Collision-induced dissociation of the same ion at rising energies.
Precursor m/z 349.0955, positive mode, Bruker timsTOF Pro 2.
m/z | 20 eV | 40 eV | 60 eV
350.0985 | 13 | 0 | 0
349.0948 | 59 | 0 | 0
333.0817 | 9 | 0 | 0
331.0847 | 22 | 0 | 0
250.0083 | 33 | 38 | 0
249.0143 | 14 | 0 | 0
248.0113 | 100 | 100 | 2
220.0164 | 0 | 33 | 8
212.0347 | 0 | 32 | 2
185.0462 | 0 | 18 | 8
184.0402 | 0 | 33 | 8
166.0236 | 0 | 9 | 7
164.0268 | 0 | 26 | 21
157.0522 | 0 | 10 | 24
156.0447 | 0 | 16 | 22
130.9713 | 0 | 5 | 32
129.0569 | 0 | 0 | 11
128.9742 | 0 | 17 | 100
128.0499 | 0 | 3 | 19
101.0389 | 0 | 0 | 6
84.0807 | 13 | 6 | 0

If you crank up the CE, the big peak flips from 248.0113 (C12H7ClNO3+) to 128.9742 (C5H2ClO2+).
Adduct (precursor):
[M+H]+
Peak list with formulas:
331.0847 C17H16ClN2O3+; 248.0113 C12H7ClNO3+; 220.0164 C11H7ClNO2+; 212.0347 C12H6NO3+; 184.0402 C11H6NO2+; 156.0447 C10H6NO+; 129.0569 C9H7N+; 128.9742 C5H2ClO2+
What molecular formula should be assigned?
C17H17ClN2O4
What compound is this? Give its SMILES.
O=C(Nc1cccc(C(=O)N2CCCC(O)C2)c1)c1ccc(Cl)o1
